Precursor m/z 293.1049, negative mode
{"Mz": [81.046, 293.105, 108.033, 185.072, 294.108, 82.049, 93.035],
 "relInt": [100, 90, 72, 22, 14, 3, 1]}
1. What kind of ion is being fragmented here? [M-H]-
2. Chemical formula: C16H14N4O2
3. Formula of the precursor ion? C16H13N4O2-
4. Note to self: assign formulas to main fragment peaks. 185.072 C11H9N2O-; 108.033 C5H4N2O-; 81.046 C4H5N2-
5. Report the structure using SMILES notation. Cc1[nH]ncc1C(=O)Nc1ccc(Oc2ccccc2)nc1
6. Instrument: Bruker timsTOF Pro 2
7. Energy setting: 20/40/60 eV combined
8. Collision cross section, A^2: 179.1
